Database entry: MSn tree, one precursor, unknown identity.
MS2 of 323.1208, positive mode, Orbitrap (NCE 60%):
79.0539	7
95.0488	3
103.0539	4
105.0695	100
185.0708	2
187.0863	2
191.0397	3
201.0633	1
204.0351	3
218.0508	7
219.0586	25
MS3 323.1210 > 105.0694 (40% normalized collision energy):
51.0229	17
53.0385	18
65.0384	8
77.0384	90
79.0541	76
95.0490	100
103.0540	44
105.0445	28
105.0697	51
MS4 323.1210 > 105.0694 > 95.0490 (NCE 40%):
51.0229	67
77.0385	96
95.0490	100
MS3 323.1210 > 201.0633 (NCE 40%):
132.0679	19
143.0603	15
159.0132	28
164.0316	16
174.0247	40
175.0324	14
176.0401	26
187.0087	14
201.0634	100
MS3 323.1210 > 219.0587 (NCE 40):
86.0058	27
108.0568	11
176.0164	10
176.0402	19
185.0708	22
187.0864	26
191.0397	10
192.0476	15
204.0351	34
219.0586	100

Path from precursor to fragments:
C19H19N2OS+ -(C11H10N2OS)-> C8H9+
C19H19N2OS+ -(C8H8)-> C11H11N2OS+
{"adduct": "[M+H]+", "formula": "C19H18N2OS", "smiles": "c1(OC)ccc(-c2ccc(SCc3ccccc3C)nn2)cc1"}
